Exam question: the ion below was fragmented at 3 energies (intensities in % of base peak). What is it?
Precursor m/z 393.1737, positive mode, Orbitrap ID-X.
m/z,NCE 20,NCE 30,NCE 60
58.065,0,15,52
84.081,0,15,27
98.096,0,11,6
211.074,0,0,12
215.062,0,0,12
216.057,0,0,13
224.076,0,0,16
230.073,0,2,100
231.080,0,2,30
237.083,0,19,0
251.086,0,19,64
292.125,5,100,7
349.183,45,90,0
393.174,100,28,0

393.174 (C19H23F2N4O3+) is most intense at low collision energy but is overtaken by 230.073 (C12H9FN3O+) at high collision energy.
Q: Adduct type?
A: [M+H]+
Q: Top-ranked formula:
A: C19H22F2N4O3
Q: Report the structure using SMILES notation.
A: CC1CN(c2c(F)c(N)c3c(=O)c(C(=O)O)cn(C4CC4)c3c2F)CC(C)N1
Q: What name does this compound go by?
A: sparfloxacin
